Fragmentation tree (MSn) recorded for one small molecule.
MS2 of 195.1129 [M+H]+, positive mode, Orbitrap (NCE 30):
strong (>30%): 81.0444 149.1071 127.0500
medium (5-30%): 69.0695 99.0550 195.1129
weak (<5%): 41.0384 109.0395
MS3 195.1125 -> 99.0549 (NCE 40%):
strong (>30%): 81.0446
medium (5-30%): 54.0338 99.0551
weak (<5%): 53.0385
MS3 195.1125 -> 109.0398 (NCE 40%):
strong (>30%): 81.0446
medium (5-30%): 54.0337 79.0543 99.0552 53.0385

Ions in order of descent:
C10H15N2O2+ -(C6H8O)-> C4H7N2O+
C10H15N2O2+ -(C5H10O)-> C5H5N2O+
FORMULA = C10H14N2O2
SMILES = O=C(O)Cc1ccn(C2CCCC2)n1
